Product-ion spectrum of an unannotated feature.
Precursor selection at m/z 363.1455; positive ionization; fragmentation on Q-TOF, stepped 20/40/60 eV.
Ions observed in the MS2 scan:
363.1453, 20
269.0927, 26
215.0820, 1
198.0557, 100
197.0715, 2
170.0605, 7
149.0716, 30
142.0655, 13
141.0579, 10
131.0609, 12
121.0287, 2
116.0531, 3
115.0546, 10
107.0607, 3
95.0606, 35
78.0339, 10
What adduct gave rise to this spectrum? [M+H]+. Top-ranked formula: C20H18N4O3. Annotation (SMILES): O=C(CCNC(=O)c1ccc(Oc2cccnc2)cc1)Nc1ccccn1.
